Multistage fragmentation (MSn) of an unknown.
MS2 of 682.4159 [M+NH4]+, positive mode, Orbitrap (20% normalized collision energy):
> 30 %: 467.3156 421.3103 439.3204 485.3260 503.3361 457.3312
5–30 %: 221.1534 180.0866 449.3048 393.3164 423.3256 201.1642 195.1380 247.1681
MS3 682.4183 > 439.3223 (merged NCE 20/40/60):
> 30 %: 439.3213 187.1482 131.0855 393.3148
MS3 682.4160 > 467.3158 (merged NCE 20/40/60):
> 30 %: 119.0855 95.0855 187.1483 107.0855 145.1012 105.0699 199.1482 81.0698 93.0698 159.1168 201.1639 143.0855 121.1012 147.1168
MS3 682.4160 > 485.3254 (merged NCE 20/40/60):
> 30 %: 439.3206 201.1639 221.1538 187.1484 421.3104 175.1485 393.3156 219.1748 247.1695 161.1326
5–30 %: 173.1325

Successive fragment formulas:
C36H60NO11+ -(C7H17NO8)-> C29H43O3+
C36H60NO11+ -(C6H17NO7)-> C30H43O4+
C36H60NO11+ -(C6H15NO6)-> C30H45O5+
1. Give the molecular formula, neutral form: C36H56O11
2. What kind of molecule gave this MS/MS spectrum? Prenol lipids / Terpene glycosides
3. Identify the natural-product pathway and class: Terpenoids; Triterpenoids; Ursane and Taraxastane triterpenoids
4. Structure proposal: CC1CCC2(C(=O)OC3OC(CO)C(O)C(O)C3O)CCC3(C)C(=CCC4C5(C)CCC(O)C(C)(C(=O)O)C5CCC43C)C2C1(C)O
5. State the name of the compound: Ilexsaponin A1
